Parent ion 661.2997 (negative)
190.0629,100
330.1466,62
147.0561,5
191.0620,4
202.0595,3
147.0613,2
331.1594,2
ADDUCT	[2M-H]-
NEUTRAL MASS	331.1532
FORMULA	C17H21N3O4
PRECURSOR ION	C34H41N6O8-
SMILES	Cn1c(=O)[nH]c2ccc(C(=O)NCC3(C(=O)O)CCCCC3)cc21
INSTRUMENT	Bruker timsTOF Pro 2
COLLISION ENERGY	60 eV
CCS	242.2
